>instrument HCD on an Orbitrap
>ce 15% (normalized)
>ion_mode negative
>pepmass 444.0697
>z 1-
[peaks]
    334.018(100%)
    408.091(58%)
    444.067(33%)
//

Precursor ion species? [M+Cl]-. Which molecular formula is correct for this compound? C18H24BrN3O3. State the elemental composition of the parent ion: C18H24BrClN3O3-. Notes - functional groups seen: amide; aniline nitrogen; carbamate; benzene ring; piperidine; pyrrolidine; aryl bromide. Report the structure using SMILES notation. CC(C)(C)OC(=O)N1C2CCC(C2)C1C(=O)Nc1ccc(Br)cc1N.
